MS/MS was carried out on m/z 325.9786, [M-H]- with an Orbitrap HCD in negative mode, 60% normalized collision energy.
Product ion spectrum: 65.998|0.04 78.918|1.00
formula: C11H10BrN3O4
rdbe: 8
smiles: Cn1c(NC(=O)c2ccc(Br)o2)cc(=O)n(C)c1=O
